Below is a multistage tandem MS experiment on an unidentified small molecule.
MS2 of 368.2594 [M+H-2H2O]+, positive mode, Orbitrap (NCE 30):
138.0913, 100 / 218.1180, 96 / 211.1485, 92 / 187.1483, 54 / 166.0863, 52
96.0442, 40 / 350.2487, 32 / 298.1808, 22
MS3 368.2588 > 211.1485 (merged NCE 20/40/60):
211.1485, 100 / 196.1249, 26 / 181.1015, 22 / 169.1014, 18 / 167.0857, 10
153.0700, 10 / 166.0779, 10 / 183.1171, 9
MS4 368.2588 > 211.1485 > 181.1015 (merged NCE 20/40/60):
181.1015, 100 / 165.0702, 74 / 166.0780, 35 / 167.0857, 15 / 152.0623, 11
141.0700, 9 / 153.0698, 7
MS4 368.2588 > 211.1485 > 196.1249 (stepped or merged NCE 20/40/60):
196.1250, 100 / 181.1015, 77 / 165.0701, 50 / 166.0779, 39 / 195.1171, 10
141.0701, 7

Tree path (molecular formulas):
C24H34NO2+ -(C8H15NO2)-> C16H19+ -(C2H6)-> C14H13+
C24H34NO2+ -(C8H15NO2)-> C16H19+ -(CH3)-> C15H16+
1. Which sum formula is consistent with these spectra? C24H37NO4
2. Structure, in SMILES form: COC1CC(=O)C23C(=O)NC(CC(C)C)C2C(C)C(C)=CC3C=C(C)CCC1O
